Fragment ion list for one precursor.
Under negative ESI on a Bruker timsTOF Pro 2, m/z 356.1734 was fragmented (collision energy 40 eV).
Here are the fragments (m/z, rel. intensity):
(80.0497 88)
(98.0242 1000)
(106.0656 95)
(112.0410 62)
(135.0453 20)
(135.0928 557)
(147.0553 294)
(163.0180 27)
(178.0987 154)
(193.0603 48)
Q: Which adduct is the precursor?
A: [M-H]-
Q: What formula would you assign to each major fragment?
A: 193.0603 C9H9N2O3-; 178.0987 C9H12N3O-; 147.0553 C8H7N2O-; 135.0928 C8H11N2-; 112.0410 C5H6NO2-; 106.0656 C7H8N-; 98.0242 C4H4NO2-; 80.0497 C5H6N-
Q: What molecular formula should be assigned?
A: C18H23N5O3
Q: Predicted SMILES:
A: Cc1ocnc1CNC(=O)C1CC(=O)N(C2CC2)C1c1cnn(C)c1C
